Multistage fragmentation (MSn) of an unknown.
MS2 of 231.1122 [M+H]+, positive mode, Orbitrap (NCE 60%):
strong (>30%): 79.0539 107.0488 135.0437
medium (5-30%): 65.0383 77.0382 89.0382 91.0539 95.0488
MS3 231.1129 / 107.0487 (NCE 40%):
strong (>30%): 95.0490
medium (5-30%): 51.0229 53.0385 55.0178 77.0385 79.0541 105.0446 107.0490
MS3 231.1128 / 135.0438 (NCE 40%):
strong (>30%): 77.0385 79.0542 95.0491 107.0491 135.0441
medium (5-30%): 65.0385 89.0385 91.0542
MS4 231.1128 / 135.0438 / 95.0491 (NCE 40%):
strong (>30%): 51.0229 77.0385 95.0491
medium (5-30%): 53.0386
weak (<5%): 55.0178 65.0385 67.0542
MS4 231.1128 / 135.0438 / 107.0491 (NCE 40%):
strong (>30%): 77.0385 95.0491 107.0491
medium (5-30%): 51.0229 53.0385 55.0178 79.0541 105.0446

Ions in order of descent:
C13H15N2O2+, minus C6H8N2O gives C7H7O+
C13H15N2O2+, minus C5H8N2 gives C8H7O2+, minus C2O gives C6H7O+
C13H15N2O2+, minus C5H8N2 gives C8H7O2+, minus CO gives C7H7O+
{"formula": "C13H14N2O2", "smiles": "Cc1cc(C)n(Cc2cccc(C(=O)O)c2)n1"}
